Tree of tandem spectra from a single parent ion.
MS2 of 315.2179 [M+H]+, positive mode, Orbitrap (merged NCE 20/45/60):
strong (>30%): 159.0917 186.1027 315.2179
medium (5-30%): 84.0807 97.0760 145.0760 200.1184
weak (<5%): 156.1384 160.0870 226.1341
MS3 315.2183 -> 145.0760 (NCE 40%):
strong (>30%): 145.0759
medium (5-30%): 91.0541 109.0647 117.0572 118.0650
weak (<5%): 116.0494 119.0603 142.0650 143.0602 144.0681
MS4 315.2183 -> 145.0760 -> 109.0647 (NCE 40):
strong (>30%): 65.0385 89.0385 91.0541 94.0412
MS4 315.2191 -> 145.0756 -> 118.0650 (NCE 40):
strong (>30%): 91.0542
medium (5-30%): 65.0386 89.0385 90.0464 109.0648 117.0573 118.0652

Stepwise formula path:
C18H27N4O+ -(C9H18N2O)-> C9H9N2+ -(CHN)-> C8H8N+
1. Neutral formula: C18H26N4O
2. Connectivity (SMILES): Cc1ccc2ncnc(N3CCN(CC(C)(C)O)CC3C)c2c1
3. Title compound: 2-methyl-1-[3-methyl-4-(6-methylquinazolin-4-yl)piperazin-1-yl]propan-2-ol
